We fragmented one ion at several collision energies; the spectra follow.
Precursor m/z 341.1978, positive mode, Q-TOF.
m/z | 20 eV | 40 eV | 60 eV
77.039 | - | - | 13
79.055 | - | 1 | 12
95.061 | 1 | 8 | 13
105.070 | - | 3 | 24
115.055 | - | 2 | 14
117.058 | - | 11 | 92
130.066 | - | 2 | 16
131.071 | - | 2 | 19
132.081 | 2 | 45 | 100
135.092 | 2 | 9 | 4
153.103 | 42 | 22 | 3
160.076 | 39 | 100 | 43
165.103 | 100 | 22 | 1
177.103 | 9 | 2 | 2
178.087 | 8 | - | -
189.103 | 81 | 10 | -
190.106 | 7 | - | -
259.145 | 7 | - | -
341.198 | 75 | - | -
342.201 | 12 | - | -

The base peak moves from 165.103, C9H13N2O+, at the lowest energy to 132.081, C9H10N+, at the highest.
{"adduct": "[M+H]+", "formula": "C19H24N4O2", "smiles": "Cc1nc(C2CC2)ccc1C(=O)NCC1CCOC1c1cnn(C)c1"}
